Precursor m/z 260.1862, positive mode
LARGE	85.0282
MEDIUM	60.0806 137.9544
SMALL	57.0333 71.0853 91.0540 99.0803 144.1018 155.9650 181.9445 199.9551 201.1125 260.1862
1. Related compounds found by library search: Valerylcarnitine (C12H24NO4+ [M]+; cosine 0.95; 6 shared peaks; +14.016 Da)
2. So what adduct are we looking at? [M]+
3. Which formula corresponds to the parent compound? C13H26NO4+
4. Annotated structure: CCCCCC(=O)OC(CC(=O)O)C[N+](C)(C)C
5. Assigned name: (R)-3-CARBOXY-2-(HEXANOYLOXY)-N,N,N-TRIMETHYLPROPAN-1-AMINIUM
6. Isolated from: Homo sapiens
7. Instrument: Orbitrap ID-X
8. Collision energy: NCE 30
